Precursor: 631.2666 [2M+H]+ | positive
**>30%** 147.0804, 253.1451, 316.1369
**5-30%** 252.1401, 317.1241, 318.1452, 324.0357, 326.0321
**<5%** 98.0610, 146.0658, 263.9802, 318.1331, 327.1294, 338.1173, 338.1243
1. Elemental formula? C18H21NO2S
2. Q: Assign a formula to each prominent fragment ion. 316.1369 C18H22NO2S+; 147.0804 C10H11O+
3. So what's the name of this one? N-[2-(2,3-dihydro-1-benzofuran-5-yl)ethyl]-3-(methanesulfinylmethyl)aniline
4. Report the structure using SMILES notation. CS(=O)Cc1cccc(NCCc2ccc3c(c2)CCO3)c1
5. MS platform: Bruker timsTOF Pro 2
6. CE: 20/40/60 eV combined
7. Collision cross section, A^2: 235.4
